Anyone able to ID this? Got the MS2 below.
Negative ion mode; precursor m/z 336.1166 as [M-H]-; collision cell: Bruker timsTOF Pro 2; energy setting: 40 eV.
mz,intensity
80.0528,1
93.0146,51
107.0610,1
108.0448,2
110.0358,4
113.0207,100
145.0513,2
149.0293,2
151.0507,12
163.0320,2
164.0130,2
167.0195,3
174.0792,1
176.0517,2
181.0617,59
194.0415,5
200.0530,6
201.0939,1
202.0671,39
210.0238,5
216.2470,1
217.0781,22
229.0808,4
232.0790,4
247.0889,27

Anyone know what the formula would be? C16H17F2N3O3. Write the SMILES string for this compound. Cc1noc(C(NC(=O)c2cc(F)ccc2F)C2CCOCC2)n1.
